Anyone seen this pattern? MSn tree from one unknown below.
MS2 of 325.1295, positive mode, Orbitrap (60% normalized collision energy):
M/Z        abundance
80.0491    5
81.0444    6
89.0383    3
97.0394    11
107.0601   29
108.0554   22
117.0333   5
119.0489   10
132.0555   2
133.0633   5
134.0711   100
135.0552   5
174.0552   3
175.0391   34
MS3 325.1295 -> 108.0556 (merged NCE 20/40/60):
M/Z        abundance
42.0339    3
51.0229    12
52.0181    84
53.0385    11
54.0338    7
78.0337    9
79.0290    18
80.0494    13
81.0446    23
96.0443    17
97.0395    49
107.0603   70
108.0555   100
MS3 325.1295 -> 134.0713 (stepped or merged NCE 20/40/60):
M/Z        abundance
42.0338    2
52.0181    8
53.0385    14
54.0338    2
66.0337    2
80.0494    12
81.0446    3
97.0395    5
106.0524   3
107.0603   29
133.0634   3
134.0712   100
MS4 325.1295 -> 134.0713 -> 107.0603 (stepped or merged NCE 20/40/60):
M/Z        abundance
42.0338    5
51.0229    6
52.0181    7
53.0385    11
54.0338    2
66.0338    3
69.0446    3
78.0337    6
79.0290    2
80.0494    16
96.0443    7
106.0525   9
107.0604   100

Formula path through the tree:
C17H17N4O3+ -(C12H11NO3)-> C5H6N3+
C17H17N4O3+ -(C10H9NO3)-> C7H8N3+ -(CHN)-> C6H7N2+
Adduct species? [M+H]+
Best-fit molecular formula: C17H16N4O3
Proposed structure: COc1cccc2cc(C(=O)NC3CN(c4cnccn4)C3)oc12
